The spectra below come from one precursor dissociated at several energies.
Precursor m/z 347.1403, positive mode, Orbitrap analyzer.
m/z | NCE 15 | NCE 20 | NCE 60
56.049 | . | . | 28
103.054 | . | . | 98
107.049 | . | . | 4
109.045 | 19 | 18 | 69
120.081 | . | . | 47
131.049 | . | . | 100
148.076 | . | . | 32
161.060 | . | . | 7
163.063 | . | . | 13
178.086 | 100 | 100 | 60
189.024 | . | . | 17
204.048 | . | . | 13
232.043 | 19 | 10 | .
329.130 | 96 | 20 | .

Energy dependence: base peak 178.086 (C10H12NO2+) at low CE -> 131.049 (C9H7O+) at high CE.
Adduct: [M+H]+
Fragments: 329.130 C18H18FN2O3+, 178.086 C10H12NO2+, 163.063 C9H9NO2+, 148.076 C9H10NO+, 131.049 C9H7O+, 120.081 C8H10N+, 109.045 C7H6F+, 103.054 C8H7+
Formula: C18H19FN2O4
Smiles: c1(C(C)(O)CNC(=O)NCc2ccc(F)cc2)ccc2c(c1)OCO2
